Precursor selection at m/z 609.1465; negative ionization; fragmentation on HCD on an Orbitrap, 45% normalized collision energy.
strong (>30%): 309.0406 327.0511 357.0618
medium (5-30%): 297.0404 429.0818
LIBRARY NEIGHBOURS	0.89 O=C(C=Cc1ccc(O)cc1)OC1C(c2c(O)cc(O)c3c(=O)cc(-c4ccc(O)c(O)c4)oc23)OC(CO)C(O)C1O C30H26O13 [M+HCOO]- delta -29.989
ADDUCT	[M-H]-
FORMULA	C27H30O16
FRAGMENTS	429.0818 C21H17O10-; 357.0618 C18H13O8-; 327.0511 C17H11O7-; 309.0406 C17H9O6-; 297.0404 C16H9O6-
RDBE	13
NP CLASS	Shikimates and Phenylpropanoids > Flavonoids > Flavones
SMILES	O=c1cc(-c2ccc(O)c(O)c2)oc2c(C3OC(CO)C(O)C(O)C3OC3OC(CO)C(O)C(O)C3O)c(O)cc(O)c12
NAME	2''-O-beta-L-galactopyranosylorientin
REPORTED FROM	Trollius ledebouri, Cannabis sativa
